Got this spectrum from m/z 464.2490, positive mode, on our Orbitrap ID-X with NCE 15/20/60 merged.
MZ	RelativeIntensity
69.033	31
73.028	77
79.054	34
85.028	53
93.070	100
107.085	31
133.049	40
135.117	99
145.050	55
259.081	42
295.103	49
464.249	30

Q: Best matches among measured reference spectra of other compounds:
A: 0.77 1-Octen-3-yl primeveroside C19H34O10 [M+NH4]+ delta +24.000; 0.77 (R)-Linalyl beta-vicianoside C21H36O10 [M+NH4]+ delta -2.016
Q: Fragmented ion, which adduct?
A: [M+NH4]+
Q: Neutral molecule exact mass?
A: 446.2152
Q: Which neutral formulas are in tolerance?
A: C21H34O10 (-0.1 ppm), C21H25F3N8 (-0.6 ppm), C19H39FO6S2 (-4.6 ppm); 74 CHNOPSFCl formulas within 5 ppm
Q: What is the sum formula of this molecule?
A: C21H34O10
Q: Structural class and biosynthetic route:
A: Terpenoids; Monoterpenoids; Pinane monoterpenoids
Q: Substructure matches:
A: alcohol; glycoside
Q: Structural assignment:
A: CC1(C)C2CC=C(COC3OC(COC4OCC(O)C(O)C4O)C(O)C(O)C3O)C1C2
Q: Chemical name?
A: [(1S,5R)-6,6-Dimethylbicyclo[3.1.1]hept-2-en-2-yl]methyl 6-O-alpha-L-arabinopyranosyl-beta-D-glucopyranoside
Q: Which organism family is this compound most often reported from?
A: Crassulaceae
